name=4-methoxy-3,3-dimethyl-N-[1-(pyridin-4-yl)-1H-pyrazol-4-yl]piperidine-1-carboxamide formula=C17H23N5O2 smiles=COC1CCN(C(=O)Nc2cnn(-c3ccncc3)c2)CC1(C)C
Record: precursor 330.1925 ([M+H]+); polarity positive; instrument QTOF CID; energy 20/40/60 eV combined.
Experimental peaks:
mz[105.046] = 35; mz[131.061] = 94; mz[132.057] = 190; mz[159.067] = 75 C8H7N4+; mz[187.063] = 999 C9H7N4O+; mz[330.194] = 487 C17H24N5O2+
CCS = 191.3
